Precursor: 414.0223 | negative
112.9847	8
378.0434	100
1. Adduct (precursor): [M+Cl]-
2. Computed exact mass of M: 379.0524
3. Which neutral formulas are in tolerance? C15H16F3NO3S2 (+1.4 ppm), C17H12ClF2N3O3 (-1.7 ppm), C10H17ClF2N3O6P (+4.6 ppm); 82 CHNOPSFCl formulas within 5 ppm
4. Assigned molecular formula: C15H16F3NO3S2
5. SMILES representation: COC(CNS(=O)(=O)Cc1ccc(C(F)(F)F)cc1)c1ccsc1
6. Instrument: Orbitrap ID-X
7. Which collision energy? NCE 20%
